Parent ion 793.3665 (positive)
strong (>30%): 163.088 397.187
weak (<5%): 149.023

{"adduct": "[2M+H]+", "formula": "C21H24N4O4", "groups": "amide, benzene ring, piperazine, pyrazole", "smiles": "CC1CCn2ncc(C(=O)N3CCN(C(=O)c4ccc5c(c4)OCO5)CC3)c2C1", "instrument": "Bruker timsTOF Pro 2", "collision_energy": "20/40/60 eV combined", "ccs": "282.7"}
